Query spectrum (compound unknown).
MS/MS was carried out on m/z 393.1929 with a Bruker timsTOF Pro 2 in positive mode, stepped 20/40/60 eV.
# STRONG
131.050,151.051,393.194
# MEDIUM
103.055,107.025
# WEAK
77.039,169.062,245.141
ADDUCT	[M+H]+
NEUTRAL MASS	392.1848
PRECURSOR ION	C22H25N4O3+
FRAGMENTS	245.141 C13H17N4O+, 151.051 C7H7N2O2+, 131.050 C9H7O+, 107.025 C5H3N2O+, 103.055 C8H7+
DIAGNOSTIC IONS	77.039 = phenyl
FORMULA	C22H24N4O3
RDBE	13
GROUPS	amide; benzene ring; piperidine; piperazine; imidazole
NAME	2-(4-ethenylbenzoyl)-5-{5H,6H,8H-imidazo[2,1-c][1,4]oxazine-2-carbonyl}-2,5-diazabicyclo[2.2.2]octane
SMILES	C=Cc1ccc(C(=O)N2CC3CCC2CN3C(=O)c2cn3c(n2)COCC3)cc1
